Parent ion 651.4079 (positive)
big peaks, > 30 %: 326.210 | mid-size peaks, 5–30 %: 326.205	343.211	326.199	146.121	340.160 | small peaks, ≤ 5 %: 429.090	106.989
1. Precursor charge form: [2M+H]+
2. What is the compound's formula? C16H27N3O4
3. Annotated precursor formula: C32H55N6O8+
4. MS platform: Bruker timsTOF Pro 2
5. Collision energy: 20 eV
6. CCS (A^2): 273.4
